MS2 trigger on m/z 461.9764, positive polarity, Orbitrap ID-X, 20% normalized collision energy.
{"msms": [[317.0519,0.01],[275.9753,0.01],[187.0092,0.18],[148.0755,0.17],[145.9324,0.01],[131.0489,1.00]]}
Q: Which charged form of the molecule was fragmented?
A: [M+H]+
Q: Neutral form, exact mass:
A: 460.9690
Q: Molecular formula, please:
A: C18H15Cl4N3OS
Q: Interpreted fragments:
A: 187.0092 C7H8ClN2S+; 148.0755 C9H10NO+; 131.0489 C9H7O+
Q: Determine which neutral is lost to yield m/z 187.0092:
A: C11H8Cl3NO
Q: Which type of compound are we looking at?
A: Cinnamic acids and derivatives / Cinnamic acid amides
Q: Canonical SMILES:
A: O=C(C=Cc1ccccc1)NC(NC(=S)Nc1ccc(Cl)cc1)C(Cl)(Cl)Cl
